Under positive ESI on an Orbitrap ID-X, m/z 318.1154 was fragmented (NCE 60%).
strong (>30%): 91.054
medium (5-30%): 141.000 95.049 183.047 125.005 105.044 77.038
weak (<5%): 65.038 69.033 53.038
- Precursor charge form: [M+H]+
- What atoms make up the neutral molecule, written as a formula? C17H19NO3S
- What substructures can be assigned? amide; benzene ring
- Structure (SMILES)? O=C(CCCS(=O)(=O)c1ccccc1)NCc1ccccc1
- Which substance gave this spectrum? N-benzyl-4-(phenylsulfonyl)butanamide
